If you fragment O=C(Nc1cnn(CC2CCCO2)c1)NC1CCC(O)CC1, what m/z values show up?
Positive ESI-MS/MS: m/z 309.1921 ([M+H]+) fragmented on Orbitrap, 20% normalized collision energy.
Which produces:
"ProductMz","I"
"98.0962","4"
"194.0922","41"
"211.1188","4"
"309.1917","100"
